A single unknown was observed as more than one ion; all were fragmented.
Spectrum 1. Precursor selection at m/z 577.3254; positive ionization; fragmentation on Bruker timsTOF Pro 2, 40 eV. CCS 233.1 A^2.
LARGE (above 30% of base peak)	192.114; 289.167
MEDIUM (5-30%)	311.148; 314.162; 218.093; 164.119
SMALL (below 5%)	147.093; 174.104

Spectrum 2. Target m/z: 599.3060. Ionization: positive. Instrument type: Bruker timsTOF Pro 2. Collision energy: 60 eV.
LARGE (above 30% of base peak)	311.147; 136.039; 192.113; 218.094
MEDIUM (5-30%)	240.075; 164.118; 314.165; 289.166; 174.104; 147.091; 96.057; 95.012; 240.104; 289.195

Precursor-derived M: 288.1591 from 577.3254 as [2M+H]+; 288.1584 from 599.3060 as [2M+Na]+.
- Proposed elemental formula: C15H20N4O2
- What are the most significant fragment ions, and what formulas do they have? from the [2M+H]+ precursor, 289.167 C15H21N4O2+; 218.093 C11H12N3O2+; 192.114 C10H14N3O+; 164.119 C9H14N3+; 147.093 C9H11N2+
- Elucidated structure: C=CC(C)NC(=O)NC1CCCN(c2cccnc2)C1=O
- Compound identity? 3-(but-3-en-2-yl)-1-[2-oxo-1-(pyridin-3-yl)piperidin-3-yl]urea
